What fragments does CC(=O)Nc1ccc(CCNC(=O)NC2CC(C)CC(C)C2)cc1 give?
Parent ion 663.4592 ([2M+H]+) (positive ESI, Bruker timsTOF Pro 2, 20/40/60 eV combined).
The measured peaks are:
Mz 111.117 Int 0.07 [C8H15+]
Mz 120.080 Int 0.02 [C8H10N+]
Mz 128.144 Int 0.24 [C8H18N+]
Mz 162.092 Int 0.11 [C10H12NO+]
Mz 179.118 Int 0.08 [C10H15N2O+]
Mz 205.098 Int 0.38 [C11H13N2O2+]
Mz 222.124 Int 0.13 [C11H16N3O2+]
Mz 332.233 Int 1.00 [C19H30N3O2+]
CCS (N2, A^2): 261.6
